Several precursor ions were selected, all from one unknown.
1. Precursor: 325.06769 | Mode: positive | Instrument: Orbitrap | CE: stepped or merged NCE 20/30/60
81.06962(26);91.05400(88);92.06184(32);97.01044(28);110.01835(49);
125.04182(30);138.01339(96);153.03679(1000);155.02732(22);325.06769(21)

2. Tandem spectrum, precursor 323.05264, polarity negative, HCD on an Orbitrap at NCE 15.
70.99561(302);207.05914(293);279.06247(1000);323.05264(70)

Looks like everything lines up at 324.0604 from 325.06769 as [M+H]+; 324.0599 from 323.05264 as [M-H]- neutral.
Question: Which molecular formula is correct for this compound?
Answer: C14H16N2O3S2
Question: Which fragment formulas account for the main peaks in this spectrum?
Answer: from the [M-H]- precursor, 279.06247 C13H15N2OS2-
Question: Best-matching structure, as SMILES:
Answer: CCc1sc(C(=O)NCc2nc(C)c(C(=O)O)s2)cc1C
